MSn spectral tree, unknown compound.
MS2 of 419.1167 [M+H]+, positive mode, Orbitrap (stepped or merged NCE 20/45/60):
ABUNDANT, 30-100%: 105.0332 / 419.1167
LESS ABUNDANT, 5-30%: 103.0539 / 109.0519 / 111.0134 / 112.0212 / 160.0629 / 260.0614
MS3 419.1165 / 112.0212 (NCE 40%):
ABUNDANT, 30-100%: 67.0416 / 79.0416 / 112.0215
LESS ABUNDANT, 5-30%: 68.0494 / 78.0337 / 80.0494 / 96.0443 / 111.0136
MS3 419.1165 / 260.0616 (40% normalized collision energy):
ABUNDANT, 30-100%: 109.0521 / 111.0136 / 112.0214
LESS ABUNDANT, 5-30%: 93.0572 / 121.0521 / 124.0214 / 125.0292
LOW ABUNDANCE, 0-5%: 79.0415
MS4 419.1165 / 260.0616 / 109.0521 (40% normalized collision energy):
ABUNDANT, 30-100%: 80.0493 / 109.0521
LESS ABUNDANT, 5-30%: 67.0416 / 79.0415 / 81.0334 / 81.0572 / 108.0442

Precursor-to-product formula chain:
C22H19N4O3S+, minus C17H13N3O3 gives C5H6NS+
C22H19N4O3S+, minus C9H7N2O gives C13H12N2O2S+, minus C7H5NOS gives C6H7NO+
Molecular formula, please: C22H18N4O3S
Q: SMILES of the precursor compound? O=C(CSc1ccncc1)Nc1ccc(OCc2nnc(-c3ccccc3)o2)cc1
Annotated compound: N-{4-[(5-PHENYL-1,3,4-OXADIAZOL-2-YL)METHOXY]PHENYL}-2-(PYRIDIN-4-YLSULFANYL)ACETAMIDE
